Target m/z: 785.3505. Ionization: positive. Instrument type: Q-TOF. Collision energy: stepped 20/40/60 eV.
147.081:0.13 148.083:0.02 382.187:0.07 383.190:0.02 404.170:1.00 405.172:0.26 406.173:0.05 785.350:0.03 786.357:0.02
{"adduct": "[2M+Na]+", "neutral_mass": "381.1801", "formula": "C20H23N5O3", "name": "3-[5-(1-methyl-1H-pyrazol-4-yl)-1,2,4-oxadiazol-3-yl]-4-(4-propylbenzoyl)morpholine", "smiles": "CCCc1ccc(C(=O)N2CCOCC2c2noc(-c3cnn(C)c3)n2)cc1"}
